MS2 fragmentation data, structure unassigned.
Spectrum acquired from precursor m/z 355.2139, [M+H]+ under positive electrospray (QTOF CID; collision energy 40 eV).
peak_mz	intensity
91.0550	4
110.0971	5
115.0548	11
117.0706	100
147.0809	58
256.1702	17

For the [M+H]+ case the neutral comes to 355.2139 - 1.0073 = 354.2066 Da.
Formula: C20H26N4O2, +3.0 ppm, RDBE 10 (one of 38 candidates at 10 ppm).
Fragment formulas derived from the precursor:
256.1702 C17H22NO+, loss of C3H5N3O
147.0809 C10H11O+, loss of C10H16N4O
117.0706 C9H9+, loss of C11H18N4O2
115.0548 C9H7+, loss of C11H20N4O2
110.0971 C7H12N+, loss of C13H15N3O2
91.0550 C7H7+, loss of C13H20N4O2; benzyl/tropylium
Explained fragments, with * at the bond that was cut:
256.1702 *C1C(C2CC2)CCN1Cc1ccc2c(c1)COCC2
147.0809 *Cc1ccc2c(c1)COCC2
110.0971 *C1C(C2CC2)CCN1*
It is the C20H26N4O2 compound drawn as Cn1c(C2C(C3CC3)CCN2Cc2ccc3c(c2)COCC3)n[nH]c1=O.
